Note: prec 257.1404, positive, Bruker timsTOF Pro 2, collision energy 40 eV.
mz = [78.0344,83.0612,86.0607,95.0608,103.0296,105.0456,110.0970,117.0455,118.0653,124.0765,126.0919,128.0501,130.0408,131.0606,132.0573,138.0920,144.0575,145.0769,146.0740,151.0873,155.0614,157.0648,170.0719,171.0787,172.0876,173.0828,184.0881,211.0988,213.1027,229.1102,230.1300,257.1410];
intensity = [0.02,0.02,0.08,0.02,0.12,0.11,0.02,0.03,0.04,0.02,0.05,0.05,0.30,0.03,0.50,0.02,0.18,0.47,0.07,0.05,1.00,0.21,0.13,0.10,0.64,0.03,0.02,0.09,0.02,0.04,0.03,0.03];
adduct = [M+H]+
formula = C14H16N4O
smiles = N#Cc1ccncc1N1CCC(N2CCCC2=O)C1
name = 3-{2-oxo-[1,3'-bipyrrolidin]-1'-yl}pyridine-4-carbonitrile
